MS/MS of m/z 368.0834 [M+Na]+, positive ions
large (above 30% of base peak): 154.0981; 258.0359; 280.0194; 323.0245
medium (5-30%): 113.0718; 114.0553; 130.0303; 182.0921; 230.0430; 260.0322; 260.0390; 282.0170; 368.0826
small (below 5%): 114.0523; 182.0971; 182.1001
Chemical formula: C12H19N5O3S2
Any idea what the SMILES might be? CCNC(=O)NC(=O)C(C)Sc1nnc(N2CCOCC2)s1
Instrument: Bruker timsTOF Pro 2
Which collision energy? stepped 20/40/60 eV
CCS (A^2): 185.9
